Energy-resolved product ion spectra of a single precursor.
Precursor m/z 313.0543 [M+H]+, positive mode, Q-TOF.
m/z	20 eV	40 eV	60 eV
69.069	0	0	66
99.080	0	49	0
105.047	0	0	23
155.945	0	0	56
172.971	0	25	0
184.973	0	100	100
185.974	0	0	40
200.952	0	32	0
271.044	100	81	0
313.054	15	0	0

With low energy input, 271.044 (C11H16BrN2O+) is the prominent product ion; with high energy input, 184.973 (C6H6BrN2+) is.
- Assign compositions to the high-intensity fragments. 271.044 C11H16BrN2O+; 184.973 C6H6BrN2+; 172.971 C5H6BrN2+; 155.945 C5H3BrN+; 105.047 C6H5N2+; 99.080 C6H11O+; 69.069 C5H9+
- What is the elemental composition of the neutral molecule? C13H17BrN2O2
- Give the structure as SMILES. CC(=O)N(CC1CCOCC1)c1ccc(Br)cn1
